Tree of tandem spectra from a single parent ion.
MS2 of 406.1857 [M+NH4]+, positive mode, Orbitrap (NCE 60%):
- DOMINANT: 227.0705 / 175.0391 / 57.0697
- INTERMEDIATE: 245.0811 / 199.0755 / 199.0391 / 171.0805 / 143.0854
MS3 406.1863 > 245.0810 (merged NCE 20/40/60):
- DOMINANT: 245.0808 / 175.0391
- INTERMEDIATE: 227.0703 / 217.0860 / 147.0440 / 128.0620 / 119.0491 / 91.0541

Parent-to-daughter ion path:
C21H28NO7+ -(C7H15NO3)-> C14H13O4+
{"formula": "C21H24O7", "name": "Visnadine", "smiles": "CCC(C)C(=O)OC1C(OC(C)=O)c2c(ccc3ccc(=O)oc23)OC1(C)C"}
